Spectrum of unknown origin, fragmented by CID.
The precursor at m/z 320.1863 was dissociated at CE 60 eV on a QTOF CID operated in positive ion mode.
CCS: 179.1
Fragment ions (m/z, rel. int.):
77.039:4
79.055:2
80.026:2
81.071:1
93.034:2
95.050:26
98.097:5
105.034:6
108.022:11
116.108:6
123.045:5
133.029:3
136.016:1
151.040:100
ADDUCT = [M+H]+
NEUTRAL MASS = 319.1784
PRECURSOR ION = C18H26NO4+
FRAGMENTS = 151.040 C8H7O3+, 108.022 C6H4O2+, 95.050 C6H7O+
FORMULA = C18H25NO4
GROUPS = amide, alcohol, methoxy, benzene ring, piperidine
SMILES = COc1ccc(C(=O)N2CCC(CO)CC2)c(OCC2CC2)c1
